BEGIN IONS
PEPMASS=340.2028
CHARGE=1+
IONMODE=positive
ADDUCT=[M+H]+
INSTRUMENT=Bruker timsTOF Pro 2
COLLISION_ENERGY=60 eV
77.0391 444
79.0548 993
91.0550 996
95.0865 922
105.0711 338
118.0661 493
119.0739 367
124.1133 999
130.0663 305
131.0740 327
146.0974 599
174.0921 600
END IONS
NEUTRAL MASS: 339.1947
DIAGNOSTIC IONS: 91.0550 = benzyl/tropylium; 77.0391 = phenyl
FORMULA: C20H25N3O2
SMILES: O=C(NCc1cccc(N2CCCC2=O)c1)N1CC2CC=CCC2C1
NAME: N-{[3-(2-oxopyrrolidin-1-yl)phenyl]methyl}-2,3,3a,4,7,7a-hexahydro-1H-isoindole-2-carboxamide
